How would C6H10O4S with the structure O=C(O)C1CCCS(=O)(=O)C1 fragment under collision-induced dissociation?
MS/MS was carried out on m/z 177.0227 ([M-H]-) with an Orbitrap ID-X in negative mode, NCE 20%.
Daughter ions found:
63.9620:35 64.9698:5 133.0325:100 177.0224:21
